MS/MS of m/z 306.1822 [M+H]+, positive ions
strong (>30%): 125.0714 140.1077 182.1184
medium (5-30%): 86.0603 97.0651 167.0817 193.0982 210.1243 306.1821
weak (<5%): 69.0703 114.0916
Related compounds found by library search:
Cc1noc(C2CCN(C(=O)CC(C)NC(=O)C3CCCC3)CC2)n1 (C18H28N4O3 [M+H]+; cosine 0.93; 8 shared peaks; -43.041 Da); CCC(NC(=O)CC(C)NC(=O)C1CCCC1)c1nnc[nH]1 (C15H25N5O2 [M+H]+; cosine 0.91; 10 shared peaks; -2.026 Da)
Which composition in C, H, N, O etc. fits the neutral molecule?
C16H23N3O3
Fragment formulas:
210.1243 C10H16N3O2+; 182.1184 C10H16NO2+; 140.1077 C8H14NO+; 125.0714 C6H9N2O+; 86.0603 C4H8NO+
Structural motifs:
amide, methoxy, pyridine
Enter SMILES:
COc1ccc(NC(=O)CC(C)NC(=O)C2CCCC2)cn1
Instrument:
Bruker timsTOF Pro 2
Energy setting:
20 eV
CCS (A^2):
178.8
